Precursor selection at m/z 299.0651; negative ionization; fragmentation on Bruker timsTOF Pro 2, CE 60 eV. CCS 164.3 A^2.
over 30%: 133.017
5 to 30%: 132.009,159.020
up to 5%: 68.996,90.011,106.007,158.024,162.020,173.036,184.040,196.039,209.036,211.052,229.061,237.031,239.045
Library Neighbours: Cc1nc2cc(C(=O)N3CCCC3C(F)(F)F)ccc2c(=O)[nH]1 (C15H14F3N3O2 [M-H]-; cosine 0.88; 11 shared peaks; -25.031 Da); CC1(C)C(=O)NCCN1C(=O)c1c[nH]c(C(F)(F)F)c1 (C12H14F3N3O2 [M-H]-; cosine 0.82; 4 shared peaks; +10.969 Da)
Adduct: [M-H]-
Formula: C13H11F3N2O3
Smiles: O=C(c1ccc2oc(=O)[nH]c2c1)N1CCCC1C(F)(F)F
